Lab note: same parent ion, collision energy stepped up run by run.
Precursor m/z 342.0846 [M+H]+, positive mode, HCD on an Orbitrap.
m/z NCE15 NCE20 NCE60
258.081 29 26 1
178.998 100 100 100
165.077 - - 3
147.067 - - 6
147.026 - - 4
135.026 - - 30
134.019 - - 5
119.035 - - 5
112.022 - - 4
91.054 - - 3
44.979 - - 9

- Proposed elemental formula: C16H15N5S2
- Elucidated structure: CCn1cnc2c(NC(c3cccs3)c3cccs3)ncnc21
- Name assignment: N-[bis(thiophen-2-yl)methyl]-9-ethyl-9H-purin-6-amine
